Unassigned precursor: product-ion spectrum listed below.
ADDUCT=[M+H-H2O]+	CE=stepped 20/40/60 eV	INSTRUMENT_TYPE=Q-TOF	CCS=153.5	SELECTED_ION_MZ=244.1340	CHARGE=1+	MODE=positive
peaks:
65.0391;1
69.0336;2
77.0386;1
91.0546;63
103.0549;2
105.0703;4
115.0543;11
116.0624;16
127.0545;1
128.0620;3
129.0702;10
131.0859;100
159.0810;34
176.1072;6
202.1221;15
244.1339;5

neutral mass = 261.1365
precursor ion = C15H18NO2+
fragments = 202.1221 C13H16NO+; 159.0810 C11H11O+; 131.0859 C10H11+; 116.0624 C9H8+; 91.0546 C7H7+
formula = C15H19NO3
rdbe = 7
groups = amide, benzene ring
smiles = O=C(NC1(c2ccccc2)CCC1)C1COCCO1
name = N-(1-phenylcyclobutyl)-1,4-dioxane-2-carboxamide
